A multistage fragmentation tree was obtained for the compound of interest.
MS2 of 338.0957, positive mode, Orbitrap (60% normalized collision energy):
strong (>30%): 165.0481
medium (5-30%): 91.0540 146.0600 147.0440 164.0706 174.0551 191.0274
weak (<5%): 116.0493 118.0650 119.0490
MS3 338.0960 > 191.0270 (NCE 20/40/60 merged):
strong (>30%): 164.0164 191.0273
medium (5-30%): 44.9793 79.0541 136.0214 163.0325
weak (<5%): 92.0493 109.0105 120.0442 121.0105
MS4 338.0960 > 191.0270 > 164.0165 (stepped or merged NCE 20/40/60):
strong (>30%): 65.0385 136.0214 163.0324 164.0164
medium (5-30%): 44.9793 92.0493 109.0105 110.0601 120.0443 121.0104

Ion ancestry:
C18H16N3O2S+ -(C9H9NO)-> C9H7N2OS+ -(CHN)-> C8H6NOS+
{"adduct": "[M+H]+", "formula": "C18H15N3O2S", "smiles": "Cc1ccc2nc(NC(=O)Cc3noc4ccc(C)cc34)sc2c1"}
